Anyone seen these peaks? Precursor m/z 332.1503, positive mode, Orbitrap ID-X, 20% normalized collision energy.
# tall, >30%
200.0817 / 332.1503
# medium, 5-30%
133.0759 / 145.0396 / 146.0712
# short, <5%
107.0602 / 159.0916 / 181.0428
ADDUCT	[M+H]+
CANDIDATE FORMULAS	C15H22FNO6 (-0.3 ppm), C11H27ClN3O4P (+0.8 ppm), C19H17N5O (-0.9 ppm); 21 CHNOPSFCl formulas within 5 ppm
FORMULA	C19H17N5O
SMILES	c1(C)nc2ccccc2n1C1CN(c2cc(=O)n3ccccc3n2)C1
